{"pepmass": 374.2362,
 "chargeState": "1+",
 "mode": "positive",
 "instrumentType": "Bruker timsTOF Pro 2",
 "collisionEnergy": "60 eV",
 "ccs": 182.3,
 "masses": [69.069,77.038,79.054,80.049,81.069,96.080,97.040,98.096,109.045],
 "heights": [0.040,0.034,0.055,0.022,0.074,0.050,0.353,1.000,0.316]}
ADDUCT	[M+H]+
NEUTRAL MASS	373.2278
DIAGNOSTIC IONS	109.045 = fluorobenzyl; 77.038 = phenyl
FORMULA	C20H28FN5O
SMILES	C(=O)(NC(Cc1ccc(F)cc1)C(C)C)N1CCC(Cn2ccnn2)CC1
